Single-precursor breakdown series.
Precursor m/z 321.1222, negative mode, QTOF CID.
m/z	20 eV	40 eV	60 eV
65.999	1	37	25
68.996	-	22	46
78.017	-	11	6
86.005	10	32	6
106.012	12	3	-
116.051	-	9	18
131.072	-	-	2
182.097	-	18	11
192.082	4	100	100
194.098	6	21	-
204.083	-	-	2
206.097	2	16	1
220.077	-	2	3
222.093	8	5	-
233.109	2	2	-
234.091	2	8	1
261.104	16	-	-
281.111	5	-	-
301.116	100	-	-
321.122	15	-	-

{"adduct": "[M-H]-", "fragments": "301.116 C17H15F2N2O-; 261.104 C17H13N2O-; 206.097 C15H12N-; 182.097 C13H12N-; 116.051 C8H6N-; 106.012 C3H2F2NO-; 86.005 C3HFNO-; 78.017 C2H2F2N-", "formula": "C17H17F3N2O", "smiles": "O=C(CNc1ccccc1Cc1ccccc1)NCC(F)(F)F"}
